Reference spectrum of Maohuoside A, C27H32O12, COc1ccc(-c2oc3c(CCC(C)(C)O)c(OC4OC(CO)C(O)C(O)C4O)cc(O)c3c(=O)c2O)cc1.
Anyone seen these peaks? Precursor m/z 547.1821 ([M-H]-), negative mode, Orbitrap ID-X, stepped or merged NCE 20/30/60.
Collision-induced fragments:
Major (>30%): 311.0548, 385.1290 | Moderate (5-30%): 297.0393, 312.0629, 370.1045 | Minor (<5%): 177.0179
